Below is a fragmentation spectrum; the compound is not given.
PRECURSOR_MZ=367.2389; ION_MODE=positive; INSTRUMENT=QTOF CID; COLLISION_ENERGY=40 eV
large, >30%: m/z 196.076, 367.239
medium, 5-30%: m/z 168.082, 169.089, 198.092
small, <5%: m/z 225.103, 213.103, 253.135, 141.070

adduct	[M+H]+
formula	C23H30N2O2
smiles	Cc1nc(-c2ccccc2)ccc1C(=O)NCC1CCCOC1C(C)(C)C
